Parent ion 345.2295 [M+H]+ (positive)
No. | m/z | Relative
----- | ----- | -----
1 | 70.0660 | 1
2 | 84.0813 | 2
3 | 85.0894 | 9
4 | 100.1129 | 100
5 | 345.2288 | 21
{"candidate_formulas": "C10H30FN8O2P (+2.6 ppm), C19H28N4O2 (+2.9 ppm), C9H26F2N10O2 (+4.1 ppm); 22 CHNOPSFCl formulas within 10 ppm", "formula": "C19H28N4O2", "fragments": "100.1129 C6H14N+, 85.0894 C5H11N+", "smiles": "CC(C)C(C(=O)N1CCC(n2c(=O)[nH]c3ccccc32)CC1)N(C)C", "instrument": "Bruker timsTOF Pro 2", "collision_energy": "stepped 20/40/60 eV", "ccs": "181.2"}
